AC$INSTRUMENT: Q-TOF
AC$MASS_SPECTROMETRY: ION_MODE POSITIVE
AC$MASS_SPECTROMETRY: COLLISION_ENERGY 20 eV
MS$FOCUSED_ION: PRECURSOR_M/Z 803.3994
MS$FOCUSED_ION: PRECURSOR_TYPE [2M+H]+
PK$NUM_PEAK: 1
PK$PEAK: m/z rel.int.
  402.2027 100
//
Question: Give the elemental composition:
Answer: C21H27N3O5
